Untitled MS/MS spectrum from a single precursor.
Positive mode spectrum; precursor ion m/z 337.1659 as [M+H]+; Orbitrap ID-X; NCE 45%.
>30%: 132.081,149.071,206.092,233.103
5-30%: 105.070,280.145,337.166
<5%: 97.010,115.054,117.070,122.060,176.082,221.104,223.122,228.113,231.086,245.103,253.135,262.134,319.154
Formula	C19H20N4O2
Groups	benzene ring, pyridine, pyrimidine
Smiles	Cc1cnc2c(c1N1CCc3ccccc3C1)c(=O)n(C)c(=O)n2C
